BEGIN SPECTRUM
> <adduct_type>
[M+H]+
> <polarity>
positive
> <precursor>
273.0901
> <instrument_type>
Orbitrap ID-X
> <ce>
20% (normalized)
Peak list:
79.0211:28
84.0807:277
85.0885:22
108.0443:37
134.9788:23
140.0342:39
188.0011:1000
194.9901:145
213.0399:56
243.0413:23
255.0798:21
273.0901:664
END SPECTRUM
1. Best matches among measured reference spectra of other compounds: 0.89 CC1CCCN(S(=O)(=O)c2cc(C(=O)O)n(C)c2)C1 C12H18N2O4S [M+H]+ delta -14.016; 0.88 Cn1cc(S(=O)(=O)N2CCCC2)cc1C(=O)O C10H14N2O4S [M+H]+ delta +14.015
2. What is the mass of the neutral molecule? 272.0831
3. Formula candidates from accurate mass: C11H16N2O4S (-0.9 ppm), C14H12F4O (+1.5 ppm), C6H17ClN6O2S (+2.2 ppm), C12H17FN2S2 (+4.1 ppm), C13H17ClO4 (+4.7 ppm); 17 CHNOPSFCl formulas within 5 ppm
4. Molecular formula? C11H16N2O4S
5. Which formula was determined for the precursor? C11H17N2O4S+
6. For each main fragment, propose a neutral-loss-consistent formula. 188.0011 C6H6NO4S+, 108.0443 C6H6NO+, 84.0807 C5H10N+
7. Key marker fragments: 84.0807 = tetrahydropyridinium (piperidine type)
8. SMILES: Cn1cc(S(=O)(=O)N2CCCCC2)cc1C(=O)O
9. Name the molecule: 1-methyl-4-(piperidine-1-sulfonyl)-1H-pyrrole-2-carboxylic acid
